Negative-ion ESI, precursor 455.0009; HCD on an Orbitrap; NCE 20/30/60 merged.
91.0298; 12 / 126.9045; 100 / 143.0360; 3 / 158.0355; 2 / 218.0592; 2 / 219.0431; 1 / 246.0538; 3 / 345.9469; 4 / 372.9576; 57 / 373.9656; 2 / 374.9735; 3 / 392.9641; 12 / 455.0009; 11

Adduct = [M-H]-
Formula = C16H14FIN4O3
Diagnostic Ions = 126.9045 = iodide
Rdbe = 11
Groups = amide, alcohol, aniline nitrogen, benzene ring, pyridine, imidazole, aryl fluoride
Smiles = O=C(NOCCO)c1ccc2cncn2c1Nc1ccc(I)cc1F
